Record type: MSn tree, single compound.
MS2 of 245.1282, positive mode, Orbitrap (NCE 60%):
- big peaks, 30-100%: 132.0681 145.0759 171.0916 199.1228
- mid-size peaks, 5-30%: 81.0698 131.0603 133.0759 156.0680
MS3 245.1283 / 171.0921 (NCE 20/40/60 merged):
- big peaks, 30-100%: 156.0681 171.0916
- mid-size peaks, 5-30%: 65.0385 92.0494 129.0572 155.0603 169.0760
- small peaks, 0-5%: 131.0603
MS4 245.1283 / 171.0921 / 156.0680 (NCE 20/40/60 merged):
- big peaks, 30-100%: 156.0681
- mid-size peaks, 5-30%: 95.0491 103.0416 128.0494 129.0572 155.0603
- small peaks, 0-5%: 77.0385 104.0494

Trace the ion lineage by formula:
C14H17N2O2+, minus C3H6O2 gives C11H11N2+, minus CH3 gives C10H8N2+
ADDUCT: [M+H]+
FORMULA: C14H16N2O2
SMILES: O=C(O)C1CCCCC1c1nc2ccccc2[nH]1
